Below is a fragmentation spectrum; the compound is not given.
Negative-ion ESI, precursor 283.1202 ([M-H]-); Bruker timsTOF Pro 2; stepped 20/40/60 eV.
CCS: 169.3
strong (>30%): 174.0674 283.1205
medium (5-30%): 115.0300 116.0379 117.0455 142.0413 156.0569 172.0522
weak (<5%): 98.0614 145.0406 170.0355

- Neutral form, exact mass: 284.1273
- Formula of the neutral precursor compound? C15H16N4O2
- What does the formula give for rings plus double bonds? 10
- Groups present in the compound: amide; benzene ring; imidazole
- Compound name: N-[(3,5-dimethyl-1,2-oxazol-4-yl)methyl]-N-methyl-1H-1,3-benzodiazole-5-carboxamide
- Which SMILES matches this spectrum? Cc1noc(C)c1CN(C)C(=O)c1ccc2[nH]cnc2c1
